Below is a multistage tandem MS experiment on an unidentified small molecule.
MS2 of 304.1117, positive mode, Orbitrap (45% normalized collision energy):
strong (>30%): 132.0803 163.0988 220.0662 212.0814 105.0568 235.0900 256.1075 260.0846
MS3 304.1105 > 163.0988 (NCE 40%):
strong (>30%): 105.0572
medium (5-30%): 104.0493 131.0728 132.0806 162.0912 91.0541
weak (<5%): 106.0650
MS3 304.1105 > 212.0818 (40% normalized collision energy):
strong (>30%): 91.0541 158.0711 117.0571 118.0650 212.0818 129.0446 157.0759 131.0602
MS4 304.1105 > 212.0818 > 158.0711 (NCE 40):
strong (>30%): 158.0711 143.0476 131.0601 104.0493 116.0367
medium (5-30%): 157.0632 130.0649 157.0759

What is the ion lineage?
C15H18N3O2S+ -(C5H5N2OS)-> C10H13NO+
C15H18N3O2S+ -(C3H8OS)-> C12H10N3O+ -(C3H2O)-> C9H8N3+
Adduct	[M+H]+
Formula	C15H17N3O2S
Smiles	CSc1nccc(Oc2ccc(N3CCOCC3)cc2)n1
